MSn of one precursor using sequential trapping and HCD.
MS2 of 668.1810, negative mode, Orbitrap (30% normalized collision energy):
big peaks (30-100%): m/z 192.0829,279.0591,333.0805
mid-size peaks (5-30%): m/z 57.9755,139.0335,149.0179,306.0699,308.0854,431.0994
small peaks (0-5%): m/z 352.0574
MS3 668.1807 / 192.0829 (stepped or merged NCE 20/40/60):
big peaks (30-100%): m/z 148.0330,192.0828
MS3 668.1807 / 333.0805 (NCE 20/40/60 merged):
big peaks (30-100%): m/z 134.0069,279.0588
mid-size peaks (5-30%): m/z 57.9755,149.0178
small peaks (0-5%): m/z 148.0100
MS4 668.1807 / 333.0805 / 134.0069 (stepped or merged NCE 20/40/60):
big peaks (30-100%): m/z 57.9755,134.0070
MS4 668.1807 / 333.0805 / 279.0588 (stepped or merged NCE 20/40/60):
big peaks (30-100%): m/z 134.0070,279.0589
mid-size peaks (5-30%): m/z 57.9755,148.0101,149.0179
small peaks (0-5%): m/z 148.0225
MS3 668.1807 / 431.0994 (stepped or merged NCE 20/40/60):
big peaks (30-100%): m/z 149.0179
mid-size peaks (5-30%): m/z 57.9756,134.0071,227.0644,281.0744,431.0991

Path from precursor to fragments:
C35H31FN5O4S2-, minus C24H20N4O3S2 gives C11H11FNO-
Ion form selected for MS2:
[M-H]-
What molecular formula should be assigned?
C35H32FN5O4S2
Canonical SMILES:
O(CCCc1sc(N2CCc3cccc(C(=O)Nc4nc5ccccc5s4)c3C2)nc1C(=O)O)c1ccc(C#CCN(C)C)cc1F
